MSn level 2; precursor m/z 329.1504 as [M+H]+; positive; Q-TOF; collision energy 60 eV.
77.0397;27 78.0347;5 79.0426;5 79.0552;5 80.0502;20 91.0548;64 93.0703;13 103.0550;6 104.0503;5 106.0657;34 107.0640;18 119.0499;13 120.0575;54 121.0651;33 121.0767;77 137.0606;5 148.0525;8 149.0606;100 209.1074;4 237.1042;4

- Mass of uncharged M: 328.1423
- Proposed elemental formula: C18H20N2O4
- SMILES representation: c1(C)cc(C(=O)NC(C)c2cccnc2)cc(C)c1OCC(=O)O
